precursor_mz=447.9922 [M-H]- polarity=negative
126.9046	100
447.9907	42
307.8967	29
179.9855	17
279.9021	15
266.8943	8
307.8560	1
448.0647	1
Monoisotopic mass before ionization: 449.0003
Molecular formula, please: C15H17ClIN3O3
What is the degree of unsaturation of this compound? 8
Name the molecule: K-Ras(G12C) inhibitor 12
Any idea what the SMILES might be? C=CC(=O)N1CCN(C(=O)CNc2cc(I)c(Cl)cc2O)CC1
MS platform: Orbitrap ID-X
Which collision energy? NCE 20/30/60 merged
